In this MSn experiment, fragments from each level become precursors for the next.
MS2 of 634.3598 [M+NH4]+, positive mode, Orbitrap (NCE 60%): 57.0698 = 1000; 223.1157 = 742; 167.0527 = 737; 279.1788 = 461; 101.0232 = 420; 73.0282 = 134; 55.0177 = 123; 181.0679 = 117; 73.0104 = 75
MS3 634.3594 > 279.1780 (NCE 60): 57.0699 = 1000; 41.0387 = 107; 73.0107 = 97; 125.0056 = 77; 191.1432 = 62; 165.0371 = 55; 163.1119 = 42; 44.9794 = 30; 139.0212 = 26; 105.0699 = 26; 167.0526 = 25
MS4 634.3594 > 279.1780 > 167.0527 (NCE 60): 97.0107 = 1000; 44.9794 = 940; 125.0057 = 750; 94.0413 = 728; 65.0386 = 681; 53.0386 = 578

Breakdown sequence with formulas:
C35H56NO5S2+ -(C18H29NO4S)-> C17H27OS+
1. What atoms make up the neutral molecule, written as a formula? C35H52O5S2
2. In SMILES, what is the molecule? CC(C)(Sc1cc(C(C)(C)C)c(O)c(C(C)(C)C)c1)Sc1cc(C(C)(C)C)c(OC(=O)CCC(=O)O)c(C(C)(C)C)c1
3. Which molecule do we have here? Succinobucol
